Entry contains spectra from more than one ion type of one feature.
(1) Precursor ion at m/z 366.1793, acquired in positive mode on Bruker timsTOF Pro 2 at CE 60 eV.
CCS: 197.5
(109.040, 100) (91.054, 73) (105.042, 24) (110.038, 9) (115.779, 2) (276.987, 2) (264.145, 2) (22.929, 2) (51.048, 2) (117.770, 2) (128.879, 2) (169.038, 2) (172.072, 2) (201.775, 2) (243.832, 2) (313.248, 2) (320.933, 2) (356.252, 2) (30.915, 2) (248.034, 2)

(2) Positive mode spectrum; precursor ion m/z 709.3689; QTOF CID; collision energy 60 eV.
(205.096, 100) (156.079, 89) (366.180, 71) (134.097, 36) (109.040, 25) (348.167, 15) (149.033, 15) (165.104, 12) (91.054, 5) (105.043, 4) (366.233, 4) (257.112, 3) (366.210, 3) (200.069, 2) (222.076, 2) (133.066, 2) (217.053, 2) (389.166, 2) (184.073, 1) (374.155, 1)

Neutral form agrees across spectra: 343.1901 from 366.1793 as [M+Na]+, 343.1898 from 709.3689 as [2M+Na]+.
Question: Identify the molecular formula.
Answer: C19H25N3O3
Question: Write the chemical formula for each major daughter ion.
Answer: from the [M+Na]+ precursor, 109.040 C5H5N2O+; 105.042 C4H6N2Na+; 91.054 C7H7+
Question: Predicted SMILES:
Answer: Cc1nn(C(C)(C)C)cc1C(=O)N(Cc1ccccc1)C(C)C(=O)O
Question: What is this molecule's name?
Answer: 2-[N-benzyl-1-(1-tert-butyl-3-methyl-1H-pyrazol-4-yl)formamido]propanoic acid
